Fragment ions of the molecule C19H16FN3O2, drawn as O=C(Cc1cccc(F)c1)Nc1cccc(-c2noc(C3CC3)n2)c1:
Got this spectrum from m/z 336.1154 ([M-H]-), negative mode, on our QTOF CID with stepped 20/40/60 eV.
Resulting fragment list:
# w (up to 5%)
135.025 / 158.036 / 202.068
# m (5 to 30%)
89.040 / 251.063
# s (over 30%)
109.046 / 336.116
Collision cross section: 189.9
